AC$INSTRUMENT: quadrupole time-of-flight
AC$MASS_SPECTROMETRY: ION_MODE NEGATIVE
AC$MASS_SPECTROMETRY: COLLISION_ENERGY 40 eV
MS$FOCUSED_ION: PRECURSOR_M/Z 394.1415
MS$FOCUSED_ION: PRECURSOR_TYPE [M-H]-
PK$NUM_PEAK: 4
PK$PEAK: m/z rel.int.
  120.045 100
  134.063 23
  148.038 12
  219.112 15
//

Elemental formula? C21H21N3O5. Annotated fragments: 219.112 C12H15N2O2-; 120.045 C7H6NO-. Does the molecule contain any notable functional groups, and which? amide; benzene ring. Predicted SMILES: CCCNC(=O)C1CN(C(=O)Cn2c(=O)oc3ccccc32)c2ccccc2O1.
